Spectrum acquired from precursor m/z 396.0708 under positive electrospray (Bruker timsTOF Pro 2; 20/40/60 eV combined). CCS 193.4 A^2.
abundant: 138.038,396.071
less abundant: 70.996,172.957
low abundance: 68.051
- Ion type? [M+H]+
- Which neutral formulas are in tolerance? C11H10ClF4N9O (+0.6 ppm), C12H16F2N5O4PS (+1.7 ppm), C16H24Cl2NO2PS (-1.8 ppm), C18H19Cl2N3OS (+2.4 ppm), C13H16ClF6N3S (-5.7 ppm); 183 CHNOPSFCl formulas within 10 ppm
- Which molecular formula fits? C18H19Cl2N3OS
- Label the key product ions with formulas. 138.038 C7H8NS+
- Assigned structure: O=C(c1cccc(Cl)c1Cl)N1CCN(Cc2csc(C3CC3)n2)CC1
